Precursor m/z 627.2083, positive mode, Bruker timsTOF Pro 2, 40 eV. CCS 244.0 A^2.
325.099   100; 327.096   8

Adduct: [2M+Na]+
Formula: C16H18N2O2S
